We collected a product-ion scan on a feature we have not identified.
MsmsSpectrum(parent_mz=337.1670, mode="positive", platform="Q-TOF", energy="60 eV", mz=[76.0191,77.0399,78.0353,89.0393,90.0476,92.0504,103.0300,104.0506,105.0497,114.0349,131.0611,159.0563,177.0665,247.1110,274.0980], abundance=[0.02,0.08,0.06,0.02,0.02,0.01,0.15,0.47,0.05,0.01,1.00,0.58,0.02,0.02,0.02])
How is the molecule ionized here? [M+H]+
Neutral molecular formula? C19H20N4O2
2D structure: Cc1cccc2nc(C(=O)Nc3ccc(CC(=O)N(C)C)cc3)cn12
